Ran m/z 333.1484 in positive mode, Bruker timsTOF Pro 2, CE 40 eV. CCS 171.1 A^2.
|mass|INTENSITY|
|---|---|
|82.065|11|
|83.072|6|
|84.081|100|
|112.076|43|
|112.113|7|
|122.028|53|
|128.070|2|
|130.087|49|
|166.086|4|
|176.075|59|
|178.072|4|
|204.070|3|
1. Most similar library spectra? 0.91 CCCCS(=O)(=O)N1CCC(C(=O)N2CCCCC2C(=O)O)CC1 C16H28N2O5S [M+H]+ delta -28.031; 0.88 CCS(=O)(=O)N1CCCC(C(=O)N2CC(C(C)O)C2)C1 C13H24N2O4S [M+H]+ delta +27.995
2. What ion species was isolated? [M+H]+
3. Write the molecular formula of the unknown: C14H24N2O5S
4. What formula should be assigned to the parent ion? C14H25N2O5S+
5. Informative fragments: 84.081 = tetrahydropyridinium (piperidine type)
6. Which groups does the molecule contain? carboxylic acid; amide; sulfonamide; piperidine
7. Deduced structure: CCS(=O)(=O)N1CCC(C(=O)N2CCCC(C(=O)O)C2)CC1
